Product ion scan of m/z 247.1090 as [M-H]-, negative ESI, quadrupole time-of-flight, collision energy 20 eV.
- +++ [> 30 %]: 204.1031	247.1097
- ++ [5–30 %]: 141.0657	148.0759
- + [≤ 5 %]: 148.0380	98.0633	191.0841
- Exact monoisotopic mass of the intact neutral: 248.1161
- What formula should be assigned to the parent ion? C13H15N2O3-
- Fragment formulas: 204.1031 C12H14NO2-, 148.0759 C9H10NO-, 141.0657 C6H9N2O2-
- Which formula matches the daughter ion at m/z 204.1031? C12H14NO2-
- Neutral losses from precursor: CHNO (isocyanic acid) to 204.1031
- Top-ranked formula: C13H16N2O3
- Which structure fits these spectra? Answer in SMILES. CC1C(=O)N(Cc2cccc(O)c2)C(=O)NC1C
- What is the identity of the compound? 3-[(3-hydroxyphenyl)methyl]-5,6-dimethyl-1,3-diazinane-2,4-dione
